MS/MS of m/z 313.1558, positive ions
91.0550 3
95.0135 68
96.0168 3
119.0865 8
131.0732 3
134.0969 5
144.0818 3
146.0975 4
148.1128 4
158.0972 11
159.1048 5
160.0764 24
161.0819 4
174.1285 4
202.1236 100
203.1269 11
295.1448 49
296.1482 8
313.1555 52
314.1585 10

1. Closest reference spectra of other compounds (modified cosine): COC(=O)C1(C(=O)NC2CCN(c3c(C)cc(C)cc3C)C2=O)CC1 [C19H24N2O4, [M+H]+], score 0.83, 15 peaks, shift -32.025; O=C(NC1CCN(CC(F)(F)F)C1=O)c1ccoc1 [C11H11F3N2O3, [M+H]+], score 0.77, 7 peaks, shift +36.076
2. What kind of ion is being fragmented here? [M+H]+
3. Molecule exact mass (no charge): 312.1474
4. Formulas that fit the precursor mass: C11H26ClN4O2P (+1.1 ppm), C18H20N2O3 (+3.6 ppm), C11H17FN8O2 (+8.6 ppm); 36 CHNOPSFCl formulas within 10 ppm
5. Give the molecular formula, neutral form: C18H20N2O3
6. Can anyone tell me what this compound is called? N-[2-oxo-1-(2,4,6-trimethylphenyl)pyrrolidin-3-yl]furan-3-carboxamide
7. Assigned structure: Cc1cc(C)c(N2CCC(NC(=O)c3ccoc3)C2=O)c(C)c1
8. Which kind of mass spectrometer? Bruker timsTOF Pro 2
9. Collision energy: stepped 20/40/60 eV
10. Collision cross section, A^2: 175.2
